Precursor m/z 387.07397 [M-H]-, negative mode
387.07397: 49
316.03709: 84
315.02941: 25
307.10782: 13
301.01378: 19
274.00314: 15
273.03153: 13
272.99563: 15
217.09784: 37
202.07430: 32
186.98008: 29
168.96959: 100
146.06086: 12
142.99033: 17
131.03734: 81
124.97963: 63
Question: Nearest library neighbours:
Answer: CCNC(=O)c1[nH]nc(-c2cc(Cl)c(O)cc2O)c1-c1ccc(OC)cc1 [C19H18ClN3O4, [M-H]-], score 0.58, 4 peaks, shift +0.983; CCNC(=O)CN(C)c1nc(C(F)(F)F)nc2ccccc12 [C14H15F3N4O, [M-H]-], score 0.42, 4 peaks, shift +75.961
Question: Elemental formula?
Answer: C19H17ClN2O5
Question: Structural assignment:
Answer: CCNC(=O)c1noc(-c2cc(Cl)c(O)cc2O)c1-c1ccc(OC)cc1
Question: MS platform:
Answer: Orbitrap ID-X
Question: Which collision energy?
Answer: stepped or merged NCE 20/30/60
